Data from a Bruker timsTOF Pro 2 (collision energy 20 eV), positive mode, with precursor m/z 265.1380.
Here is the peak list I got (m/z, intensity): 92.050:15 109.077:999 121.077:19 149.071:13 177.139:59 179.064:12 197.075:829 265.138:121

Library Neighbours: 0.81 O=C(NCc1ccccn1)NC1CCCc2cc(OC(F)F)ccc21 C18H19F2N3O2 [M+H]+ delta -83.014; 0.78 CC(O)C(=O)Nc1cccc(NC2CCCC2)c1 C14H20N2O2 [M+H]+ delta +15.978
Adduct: [M+H]+
Neutral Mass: 264.1296
Formula: C14H20N2OS
Fragments: 197.075 C9H13N2OS+; 177.139 C11H17N2+; 109.077 C6H9N2+
Smiles: c1(NC2CCCC2)cccc(NC(=O)CSC)c1
Name: N-[3-(cyclopentylamino)phenyl]-2-(methylsulfanyl)acetamide
